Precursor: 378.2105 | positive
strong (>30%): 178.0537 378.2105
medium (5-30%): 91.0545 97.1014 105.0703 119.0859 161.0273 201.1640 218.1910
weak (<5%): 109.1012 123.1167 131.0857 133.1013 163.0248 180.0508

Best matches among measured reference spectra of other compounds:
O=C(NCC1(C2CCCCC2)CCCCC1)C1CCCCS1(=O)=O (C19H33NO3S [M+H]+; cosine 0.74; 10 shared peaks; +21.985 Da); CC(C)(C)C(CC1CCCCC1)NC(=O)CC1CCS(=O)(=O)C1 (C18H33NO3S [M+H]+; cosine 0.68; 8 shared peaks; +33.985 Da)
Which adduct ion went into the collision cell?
[M+H]+
Neutral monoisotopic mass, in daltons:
377.2025
What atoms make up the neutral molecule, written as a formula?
C21H31NO3S
Substructures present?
amide, sulfone, benzene ring
What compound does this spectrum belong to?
N-(1-cyclohexyl-3-phenylpropan-2-yl)-2-(1,1-dioxo-1lambda6-thiolan-3-yl)acetamide
Structure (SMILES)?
O=C(CC1CCS(=O)(=O)C1)NC(Cc1ccccc1)CC1CCCCC1
Instrument:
Bruker timsTOF Pro 2
Energy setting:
20 eV
Collision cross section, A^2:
194.2
